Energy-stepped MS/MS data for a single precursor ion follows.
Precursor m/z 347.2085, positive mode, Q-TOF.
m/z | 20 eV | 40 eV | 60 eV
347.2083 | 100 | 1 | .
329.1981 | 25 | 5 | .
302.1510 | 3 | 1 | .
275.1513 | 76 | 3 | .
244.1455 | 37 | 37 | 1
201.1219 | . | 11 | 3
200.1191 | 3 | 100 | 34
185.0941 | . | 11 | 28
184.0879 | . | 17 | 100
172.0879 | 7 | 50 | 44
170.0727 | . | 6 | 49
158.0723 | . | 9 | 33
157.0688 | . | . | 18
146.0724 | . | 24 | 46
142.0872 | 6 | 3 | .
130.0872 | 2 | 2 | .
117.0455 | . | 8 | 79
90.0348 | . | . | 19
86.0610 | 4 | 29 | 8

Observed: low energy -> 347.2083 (C18H27N4O3+) base peak; high energy -> 184.0879 (C11H10N3+) base peak.
Q: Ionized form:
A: [M+H]+
Q: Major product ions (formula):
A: 329.1981 C18H25N4O2+; 275.1513 C14H19N4O2+; 244.1455 C14H18N3O+; 200.1191 C12H14N3+; 184.0879 C11H10N3+; 172.0879 C10H10N3+; 170.0727 C10H8N3+; 158.0723 C9H8N3+
Q: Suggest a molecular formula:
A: C18H26N4O3
Q: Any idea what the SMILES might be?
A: Cc1ccc(N2CC(COCC(=O)N(C)C)OC(C)(C)C2)nc1C#N
